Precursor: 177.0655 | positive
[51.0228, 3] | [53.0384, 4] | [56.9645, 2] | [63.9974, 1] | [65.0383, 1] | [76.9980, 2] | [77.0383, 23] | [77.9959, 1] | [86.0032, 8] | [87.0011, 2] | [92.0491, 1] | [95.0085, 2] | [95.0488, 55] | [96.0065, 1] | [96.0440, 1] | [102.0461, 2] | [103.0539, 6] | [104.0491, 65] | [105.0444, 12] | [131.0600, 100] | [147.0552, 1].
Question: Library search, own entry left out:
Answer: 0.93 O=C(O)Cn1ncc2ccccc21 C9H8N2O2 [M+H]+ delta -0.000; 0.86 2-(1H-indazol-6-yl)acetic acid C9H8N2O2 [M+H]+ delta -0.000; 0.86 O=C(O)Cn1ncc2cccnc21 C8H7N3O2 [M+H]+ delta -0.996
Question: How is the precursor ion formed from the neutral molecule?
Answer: [M+H]+
Question: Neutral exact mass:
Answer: 176.0586
Question: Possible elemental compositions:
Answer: C9H8N2O2 (-2.0 ppm), C4H9ClN6 (+2.8 ppm)
Question: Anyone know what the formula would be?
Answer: C9H8N2O2
Question: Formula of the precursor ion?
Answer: C9H9N2O2+
Question: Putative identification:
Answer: 2-(1H-indazol-3-yl)acetic acid
Question: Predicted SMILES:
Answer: c1ccc2n[nH]c(CC(=O)O)c2c1
Question: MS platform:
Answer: Orbitrap ID-X
Question: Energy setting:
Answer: NCE 60%
